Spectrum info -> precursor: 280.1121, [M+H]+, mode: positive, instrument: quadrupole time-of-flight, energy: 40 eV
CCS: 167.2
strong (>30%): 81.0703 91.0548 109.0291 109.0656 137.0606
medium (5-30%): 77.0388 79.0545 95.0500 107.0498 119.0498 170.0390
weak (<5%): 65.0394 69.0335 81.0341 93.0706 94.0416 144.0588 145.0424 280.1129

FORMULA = C13H17N3O2S
SMILES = CC(C)c1nnc(NC(=O)c2occc2C(C)C)s1
